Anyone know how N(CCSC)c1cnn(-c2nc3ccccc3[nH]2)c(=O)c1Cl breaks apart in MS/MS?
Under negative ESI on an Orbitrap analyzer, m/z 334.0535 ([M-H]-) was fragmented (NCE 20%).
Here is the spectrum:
strong (>30%): 334.0531 [C14H13ClN5OS-]
medium (5-30%): 158.0355 190.0172 283.0529 [C13H9N5OS-]
weak (<5%): 260.0338 [C11H7ClN5O-] 286.0498 [C13H9ClN5O-] 298.0763 [C14H12N5OS-] 307.0422
